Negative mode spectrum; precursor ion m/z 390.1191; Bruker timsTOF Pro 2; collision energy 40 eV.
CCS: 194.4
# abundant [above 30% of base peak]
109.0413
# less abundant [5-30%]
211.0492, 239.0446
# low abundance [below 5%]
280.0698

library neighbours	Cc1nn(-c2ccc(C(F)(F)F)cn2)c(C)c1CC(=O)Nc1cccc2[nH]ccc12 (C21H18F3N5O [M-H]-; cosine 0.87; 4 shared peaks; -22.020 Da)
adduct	[M-H]-
neutral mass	391.1256
formula	C18H16F3N5O2
groups	amide, pyridine, pyrazole, trifluoromethyl
smiles	Cc1nn(-c2ccc(C(F)(F)F)cn2)c(C)c1CC(=O)Nc1ncccc1O
